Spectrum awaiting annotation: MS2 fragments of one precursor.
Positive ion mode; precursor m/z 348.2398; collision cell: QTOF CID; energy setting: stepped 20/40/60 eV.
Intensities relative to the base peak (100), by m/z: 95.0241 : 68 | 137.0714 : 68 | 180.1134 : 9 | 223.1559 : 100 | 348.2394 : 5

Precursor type [M+H]+; M(neutral) = 348.2398 - 1.0073 = 347.2325 Da.
Formula: C18H29N5O2, +1.1 ppm, RDBE 7 (one of 13 candidates at 10 ppm).
Key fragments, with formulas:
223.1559 C11H19N4O+, loss of C7H11NO
180.1134 C9H14N3O+, loss of C9H16N2O
137.0714 C7H9N2O+, loss of C11H21N3O
95.0241 C4H3N2O+, loss of C14H27N3O
Annotation: CC(C)n1ccc(C(=O)N2CCN(C(=O)NC3CCCCC3)CC2)n1, C18H29N5O2
